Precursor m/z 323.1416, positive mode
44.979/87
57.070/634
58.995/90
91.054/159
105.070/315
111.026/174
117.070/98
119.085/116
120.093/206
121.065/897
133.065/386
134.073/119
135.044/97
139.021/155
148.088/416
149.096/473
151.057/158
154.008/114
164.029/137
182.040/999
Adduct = [M+H]+
Candidate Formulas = C19H18F4 (-0.4 ppm), C16H22N2O3S (-2.5 ppm), C9H22N8OS2 (-4.6 ppm); 23 CHNOPSFCl formulas within 5 ppm
Formula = C16H22N2O3S
Fragments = 182.040 C9H10O2S+, 149.096 C10H13O+, 148.088 C10H12O+, 121.065 C8H9O+, 57.070 C4H9+
Rdbe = 7
Smiles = CCOc1ccc(C(C)(C)C)cc1S(=O)(=O)n1ccc(C)n1
Name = 1-(5-tert-butyl-2-ethoxyphenyl)sulfonyl-3-methylpyrazole
Instrument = Orbitrap ID-X
Collision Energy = NCE 60%
